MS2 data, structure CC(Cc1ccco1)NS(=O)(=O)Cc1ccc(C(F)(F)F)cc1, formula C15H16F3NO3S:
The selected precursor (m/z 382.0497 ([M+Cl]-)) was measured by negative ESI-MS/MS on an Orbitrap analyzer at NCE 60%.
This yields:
61.9877,0.309 63.9618,0.245(O2S-) 64.9696,1.000(HO2S-) 77.9649,0.055(NO2S-) 78.9727,0.197(HNO2S-) 79.9566,0.042 104.9883,0.085(C2H3NO2S-) 105.9962,0.660(C2H4NO2S-) 159.0418,0.312 180.0619,0.063 238.0148,0.163 242.0382,0.187 264.0302,0.071(C13H8F2NOS-)
